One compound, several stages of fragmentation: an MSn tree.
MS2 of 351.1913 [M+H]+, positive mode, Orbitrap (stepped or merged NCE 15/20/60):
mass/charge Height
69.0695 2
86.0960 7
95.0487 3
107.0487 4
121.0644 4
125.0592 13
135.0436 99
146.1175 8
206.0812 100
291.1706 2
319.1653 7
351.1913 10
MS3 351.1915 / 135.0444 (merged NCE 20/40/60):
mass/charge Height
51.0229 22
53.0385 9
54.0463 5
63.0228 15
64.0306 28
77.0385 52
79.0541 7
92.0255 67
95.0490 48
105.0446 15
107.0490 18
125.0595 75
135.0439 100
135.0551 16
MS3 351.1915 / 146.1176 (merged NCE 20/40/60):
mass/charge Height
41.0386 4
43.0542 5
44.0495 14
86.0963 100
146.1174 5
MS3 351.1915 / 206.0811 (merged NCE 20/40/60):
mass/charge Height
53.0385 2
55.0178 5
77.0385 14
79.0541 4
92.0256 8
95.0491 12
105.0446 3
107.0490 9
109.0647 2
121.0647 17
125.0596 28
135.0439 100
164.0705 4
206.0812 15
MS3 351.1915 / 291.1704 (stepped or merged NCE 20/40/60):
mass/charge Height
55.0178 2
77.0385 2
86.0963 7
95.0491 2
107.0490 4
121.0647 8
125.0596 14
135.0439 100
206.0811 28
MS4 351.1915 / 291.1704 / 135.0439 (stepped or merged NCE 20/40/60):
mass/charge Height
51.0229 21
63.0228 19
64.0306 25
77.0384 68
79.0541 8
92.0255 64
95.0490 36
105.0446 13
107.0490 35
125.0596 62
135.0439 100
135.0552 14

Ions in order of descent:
C18H27N2O5+, minus C10H20N2O3 gives C8H7O2+
C18H27N2O5+, minus C11H11NO3 gives C7H16NO2+
C18H27N2O5+, minus C7H15NO2 gives C11H12NO3+
C18H27N2O5+, minus C2H4O2 gives C16H23N2O3+, minus C8H16N2O gives C8H7O2+
1. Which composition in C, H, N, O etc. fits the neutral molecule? C18H26N2O5
2. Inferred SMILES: COC(=O)C(CC(C)C)NC(=O)CCNC(=O)c1cccc(OC)c1
